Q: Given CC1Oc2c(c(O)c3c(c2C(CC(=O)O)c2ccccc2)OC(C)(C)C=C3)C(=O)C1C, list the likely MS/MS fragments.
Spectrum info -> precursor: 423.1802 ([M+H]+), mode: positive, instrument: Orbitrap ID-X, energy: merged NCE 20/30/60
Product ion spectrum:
79.0539=40(C6H7+) 107.0490=72 149.0597=13(C9H9O2+) 275.1282=100(C16H19O4+) 307.0971=11(C19H15O4+) 363.1593=33(C23H23O4+) 405.1702=46(C25H25O5+) 423.1808=20(C25H27O6+)
